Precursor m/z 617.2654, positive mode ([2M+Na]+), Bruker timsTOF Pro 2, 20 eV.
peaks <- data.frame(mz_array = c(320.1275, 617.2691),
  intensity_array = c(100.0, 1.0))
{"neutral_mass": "297.1376", "formula": "C15H20FNO4"}
